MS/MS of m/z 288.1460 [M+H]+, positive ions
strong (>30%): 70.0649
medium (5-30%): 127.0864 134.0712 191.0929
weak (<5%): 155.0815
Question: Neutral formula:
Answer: C14H17N5O2
Question: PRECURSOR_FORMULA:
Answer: C14H18N5O2+
Question: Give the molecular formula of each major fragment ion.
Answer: 134.0712 C7H8N3+, 127.0864 C6H11N2O+, 70.0649 C4H8N+
Question: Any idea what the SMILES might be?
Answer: O=C(CNC(=O)C1CCCN1)Nc1ccc2cn[nH]c2c1
Question: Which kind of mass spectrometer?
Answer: Orbitrap ID-X
Question: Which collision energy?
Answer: NCE 30%
